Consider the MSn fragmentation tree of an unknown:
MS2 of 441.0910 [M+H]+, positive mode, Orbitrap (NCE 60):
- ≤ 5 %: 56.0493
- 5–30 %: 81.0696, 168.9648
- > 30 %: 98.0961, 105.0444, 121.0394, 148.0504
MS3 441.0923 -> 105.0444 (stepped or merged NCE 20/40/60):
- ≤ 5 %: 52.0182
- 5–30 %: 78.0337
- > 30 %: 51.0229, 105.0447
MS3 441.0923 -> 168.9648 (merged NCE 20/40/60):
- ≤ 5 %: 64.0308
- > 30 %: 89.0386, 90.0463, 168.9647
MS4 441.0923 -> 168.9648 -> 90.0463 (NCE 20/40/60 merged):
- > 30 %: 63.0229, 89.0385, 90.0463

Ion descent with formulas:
C21H22BrN4O2+ -(C14H16N4O2)-> C7H6Br+ -(Br)-> C7H6+
{"formula": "C21H21BrN4O2", "smiles": "O=C(Cc1ccccc1Br)NC1(c2nc(-c3ccncc3)no2)CCCCC1"}
